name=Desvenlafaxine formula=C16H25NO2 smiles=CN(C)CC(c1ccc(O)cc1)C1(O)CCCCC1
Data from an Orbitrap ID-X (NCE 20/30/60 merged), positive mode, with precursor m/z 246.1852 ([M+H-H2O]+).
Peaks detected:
58.065 (100), 79.054 (5), 105.070 (5), 107.049 (24), 133.065 (11), 201.128 (5), 246.186 (6)
